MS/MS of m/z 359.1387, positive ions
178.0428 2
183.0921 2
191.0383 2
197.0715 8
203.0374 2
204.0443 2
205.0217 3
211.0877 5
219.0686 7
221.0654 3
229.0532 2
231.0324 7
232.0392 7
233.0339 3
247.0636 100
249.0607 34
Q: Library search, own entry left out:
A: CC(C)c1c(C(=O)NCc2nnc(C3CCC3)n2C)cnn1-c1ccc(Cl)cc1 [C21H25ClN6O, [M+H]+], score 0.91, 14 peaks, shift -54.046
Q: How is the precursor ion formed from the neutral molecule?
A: [M+H]+
Q: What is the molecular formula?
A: C17H19ClN6O
Q: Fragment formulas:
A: 247.0636 C13H12ClN2O+, 219.0686 C12H12ClN2+, 197.0715 C12H9N2O+
Q: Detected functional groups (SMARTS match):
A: amide; benzene ring; pyrazole; aryl chloride
Q: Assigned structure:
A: CC(C)c1c(C(=O)NCc2cn(C)nn2)cnn1-c1ccc(Cl)cc1
Q: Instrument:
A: Bruker timsTOF Pro 2
Q: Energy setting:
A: 40 eV
Q: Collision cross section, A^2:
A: 193.1
